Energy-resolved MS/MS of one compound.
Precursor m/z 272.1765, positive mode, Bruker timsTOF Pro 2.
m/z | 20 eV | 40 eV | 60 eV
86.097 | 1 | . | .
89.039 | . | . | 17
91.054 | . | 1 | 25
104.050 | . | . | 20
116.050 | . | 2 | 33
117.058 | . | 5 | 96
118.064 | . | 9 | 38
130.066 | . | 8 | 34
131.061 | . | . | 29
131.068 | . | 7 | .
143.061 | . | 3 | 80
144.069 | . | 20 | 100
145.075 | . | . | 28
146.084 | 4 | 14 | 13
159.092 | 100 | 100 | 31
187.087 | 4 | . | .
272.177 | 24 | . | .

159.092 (C10H11N2+) is most intense at low collision energy but is overtaken by 144.069 (C9H8N2+) at high collision energy.
{"adduct": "[M+H]+", "fragments": "159.092 C10H11N2+; 146.084 C9H10N2+; 144.069 C9H8N2+; 143.061 C9H7N2+; 131.061 C8H7N2+; 130.066 C9H8N+; 117.058 C8H7N+; 116.050 C8H6N+", "formula": "C16H21N3O", "smiles": "CN(CC(=O)N1CCCCC1)c1cccc2cc[nH]c12", "name": "2-[(1H-indol-7-yl)(methyl)amino]-1-(piperidin-1-yl)ethan-1-one"}
